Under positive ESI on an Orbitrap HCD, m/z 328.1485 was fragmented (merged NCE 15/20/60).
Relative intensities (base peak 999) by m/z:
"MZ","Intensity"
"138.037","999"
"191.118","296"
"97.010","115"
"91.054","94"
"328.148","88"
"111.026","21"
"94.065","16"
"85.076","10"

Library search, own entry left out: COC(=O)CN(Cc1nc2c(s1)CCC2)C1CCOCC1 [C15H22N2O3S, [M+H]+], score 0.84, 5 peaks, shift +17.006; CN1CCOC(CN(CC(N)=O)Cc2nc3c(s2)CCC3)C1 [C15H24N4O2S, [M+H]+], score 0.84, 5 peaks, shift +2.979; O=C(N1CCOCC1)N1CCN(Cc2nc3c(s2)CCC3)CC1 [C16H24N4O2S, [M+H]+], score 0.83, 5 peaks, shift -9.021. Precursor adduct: [M+H]+. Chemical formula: C18H21N3OS. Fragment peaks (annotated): 191.118 C11H15N2O+, 138.037 C7H8NS+, 91.054 C7H7+. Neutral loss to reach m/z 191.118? C7H7NS. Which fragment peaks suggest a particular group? 91.054 = benzyl/tropylium. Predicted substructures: lactam; tertiary amine; benzene ring; piperazine; thiazole. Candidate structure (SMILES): c1ccccc1CN1CCN(Cc2nc3c(s2)CCC3)CC1=O.
